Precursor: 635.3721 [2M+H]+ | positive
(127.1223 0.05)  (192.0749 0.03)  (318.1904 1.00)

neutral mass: 317.1827
formula: C14H22F3N5
groups: secondary amine; tertiary amine; piperidine; trifluoromethyl
smiles: CN1CCC(NCc2nnc3n2CCCC3C(F)(F)F)CC1
instrument: Bruker timsTOF Pro 2
collision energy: 40 eV
